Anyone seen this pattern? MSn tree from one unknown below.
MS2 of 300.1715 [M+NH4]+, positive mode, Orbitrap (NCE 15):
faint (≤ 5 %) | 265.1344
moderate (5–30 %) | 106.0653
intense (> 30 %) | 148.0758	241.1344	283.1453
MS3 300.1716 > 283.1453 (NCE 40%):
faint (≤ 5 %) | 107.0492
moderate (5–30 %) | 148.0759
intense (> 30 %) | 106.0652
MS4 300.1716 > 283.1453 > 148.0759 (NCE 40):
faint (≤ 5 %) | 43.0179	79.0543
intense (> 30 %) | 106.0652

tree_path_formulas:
C17H22N3O2+ -(H3N)-> C17H19N2O2+ -(C8H9NO)-> C9H10NO+
{"formula": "C17H18N2O2", "class": "Benzenoids > Benzene and substituted derivatives > Diphenylmethanes", "smiles": "CC(=O)Nc1ccc(Cc2ccc(NC(C)=O)cc2)cc1", "name": "4',4''-Methylenebis(acetanilide)"}
